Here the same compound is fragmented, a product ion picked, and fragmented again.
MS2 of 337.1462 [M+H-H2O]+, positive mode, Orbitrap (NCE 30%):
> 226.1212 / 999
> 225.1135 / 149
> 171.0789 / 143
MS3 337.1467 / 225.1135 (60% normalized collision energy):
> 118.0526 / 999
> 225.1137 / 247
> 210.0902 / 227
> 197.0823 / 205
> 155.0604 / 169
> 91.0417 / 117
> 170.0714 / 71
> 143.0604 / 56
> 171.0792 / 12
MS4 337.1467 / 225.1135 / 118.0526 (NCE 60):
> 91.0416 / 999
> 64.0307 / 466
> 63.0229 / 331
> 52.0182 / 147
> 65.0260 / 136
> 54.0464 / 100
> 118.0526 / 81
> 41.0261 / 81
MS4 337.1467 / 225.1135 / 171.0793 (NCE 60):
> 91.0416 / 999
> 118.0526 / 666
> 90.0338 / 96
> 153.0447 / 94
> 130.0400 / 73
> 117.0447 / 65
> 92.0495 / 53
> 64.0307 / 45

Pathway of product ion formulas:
C19H18FN4O+, minus C6H5FO gives C13H13N4+, minus C3H4N gives C10H9N3+
formula: C19H19FN4O2
smiles: CCc1nc(-c2ccccc2NC(=O)C(C)Oc2ccccc2F)n[nH]1
